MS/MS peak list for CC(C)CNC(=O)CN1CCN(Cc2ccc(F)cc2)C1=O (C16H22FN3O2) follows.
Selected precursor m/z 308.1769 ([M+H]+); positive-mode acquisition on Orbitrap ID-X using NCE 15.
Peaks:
207.093 100
235.088 77
308.177 48
109.045 14
